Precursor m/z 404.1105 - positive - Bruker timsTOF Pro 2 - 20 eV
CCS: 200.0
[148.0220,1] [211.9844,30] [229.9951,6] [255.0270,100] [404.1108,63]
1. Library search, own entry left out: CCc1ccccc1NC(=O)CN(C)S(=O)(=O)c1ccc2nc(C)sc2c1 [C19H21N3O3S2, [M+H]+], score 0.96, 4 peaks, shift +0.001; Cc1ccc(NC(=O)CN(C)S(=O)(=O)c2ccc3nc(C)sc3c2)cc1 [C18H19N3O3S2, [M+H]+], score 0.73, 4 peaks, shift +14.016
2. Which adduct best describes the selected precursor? [M+H]+
3. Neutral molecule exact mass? 403.1024
4. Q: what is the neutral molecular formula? C19H21N3O3S2
5. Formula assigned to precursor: C19H22N3O3S2+
6. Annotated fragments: 211.9844 C8H6NO2S2+
7. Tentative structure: Cc1ccc(C)c(NC(=O)CN(C)S(=O)(=O)c2ccc3nc(C)sc3c2)c1
